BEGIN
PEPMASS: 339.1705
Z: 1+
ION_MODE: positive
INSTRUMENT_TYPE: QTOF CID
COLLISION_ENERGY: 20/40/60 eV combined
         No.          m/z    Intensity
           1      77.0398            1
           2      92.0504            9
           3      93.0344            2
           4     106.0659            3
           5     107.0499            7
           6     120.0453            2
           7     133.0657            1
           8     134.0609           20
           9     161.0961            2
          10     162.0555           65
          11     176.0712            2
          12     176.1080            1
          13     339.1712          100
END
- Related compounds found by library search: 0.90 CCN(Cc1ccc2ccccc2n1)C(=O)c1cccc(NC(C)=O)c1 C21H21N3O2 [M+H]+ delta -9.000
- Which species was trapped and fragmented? [M+H]+
- Monoisotopic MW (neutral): 338.1630
- Elemental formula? C20H22N2O3
- Major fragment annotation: 162.0555 C9H8NO2+; 134.0609 C8H8NO+; 107.0499 C7H7O+; 92.0504 C6H6N+
- What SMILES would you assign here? CC(=O)Nc1cccc(C(=O)N2CCC(c3ccc(O)cc3)CC2)c1
